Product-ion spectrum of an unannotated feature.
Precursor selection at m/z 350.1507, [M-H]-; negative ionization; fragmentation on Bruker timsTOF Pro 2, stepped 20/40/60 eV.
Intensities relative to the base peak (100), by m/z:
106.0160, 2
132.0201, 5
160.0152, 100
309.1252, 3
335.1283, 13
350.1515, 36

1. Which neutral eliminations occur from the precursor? CH3 (a methyl radical) to 335.1283
2. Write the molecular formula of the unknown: C20H21N3O3
3. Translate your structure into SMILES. Cc1ccc(C2(C(=O)Nc3cnc4onc(C)c4c3)CCOCC2)cc1
